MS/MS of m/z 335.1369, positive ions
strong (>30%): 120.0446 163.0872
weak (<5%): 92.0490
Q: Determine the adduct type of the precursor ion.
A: [M+Na]+
Q: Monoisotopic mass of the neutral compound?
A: 312.1474
Q: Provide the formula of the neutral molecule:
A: C18H20N2O3
Q: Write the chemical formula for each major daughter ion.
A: 163.0872 C9H11N2O+; 120.0446 C7H6NO+; 92.0490 C6H6N+
Q: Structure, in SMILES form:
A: Cc1ccc(C)c(C(=O)Nc2ccc(C(=O)NCCO)cc2)c1
Q: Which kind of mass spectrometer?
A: Bruker timsTOF Pro 2
Q: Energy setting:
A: 40 eV
Q: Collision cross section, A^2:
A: 190.5
